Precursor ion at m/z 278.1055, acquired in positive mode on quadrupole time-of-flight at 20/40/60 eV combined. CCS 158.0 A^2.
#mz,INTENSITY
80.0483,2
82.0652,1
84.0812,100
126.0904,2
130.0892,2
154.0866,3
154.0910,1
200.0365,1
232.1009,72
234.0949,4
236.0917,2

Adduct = [M+H]+
Formula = C11H19NO5S
Fragments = 232.1009 C10H18NO3S+; 84.0812 C5H10N+
Neutral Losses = CH2O2 (formic acid (or H2O + CO)) to 232.1009
Rdbe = 3
Groups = carboxylic acid, amide, sulfone, pyrrolidine
Smiles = CC(C)S(=O)(=O)CC(=O)N1CCCC1(C)C(=O)O
